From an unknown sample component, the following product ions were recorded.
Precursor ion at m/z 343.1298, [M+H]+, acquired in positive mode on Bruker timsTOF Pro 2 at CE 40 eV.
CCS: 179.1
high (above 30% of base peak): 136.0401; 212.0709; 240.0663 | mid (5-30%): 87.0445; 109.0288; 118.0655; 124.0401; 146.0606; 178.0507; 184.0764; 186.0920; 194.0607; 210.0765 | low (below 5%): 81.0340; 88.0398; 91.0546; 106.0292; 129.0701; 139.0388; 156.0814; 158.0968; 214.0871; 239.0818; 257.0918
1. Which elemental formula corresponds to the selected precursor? C18H19N2O5+
2. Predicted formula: C18H18N2O5
3. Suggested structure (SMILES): COC(=O)CCNC(=O)c1occc1CN1C(=O)Cc2ccccc21
